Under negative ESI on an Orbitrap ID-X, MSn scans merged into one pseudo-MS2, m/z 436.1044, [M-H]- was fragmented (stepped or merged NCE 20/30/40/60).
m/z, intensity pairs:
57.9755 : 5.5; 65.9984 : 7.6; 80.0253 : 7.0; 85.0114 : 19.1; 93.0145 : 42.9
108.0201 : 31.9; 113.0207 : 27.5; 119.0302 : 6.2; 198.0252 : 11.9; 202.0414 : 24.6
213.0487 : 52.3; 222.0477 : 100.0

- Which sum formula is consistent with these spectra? C22H17F2N5OS
- Which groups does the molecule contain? alcohol; nitrile; benzene ring; thiazole; aryl fluoride
- Candidate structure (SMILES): CC(c1nc(-c2ccc(C#N)cc2)cs1)C(O)(Cn1cncn1)c1cc(F)ccc1F
- Identity: Isavuconazole
